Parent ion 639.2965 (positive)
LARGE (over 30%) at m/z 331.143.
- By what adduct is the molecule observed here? [2M+Na]+
- Best-fit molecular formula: C16H21FN2O3
- Instrument: Bruker timsTOF Pro 2
- Collision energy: 20/40/60 eV combined
- CCS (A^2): 255.7
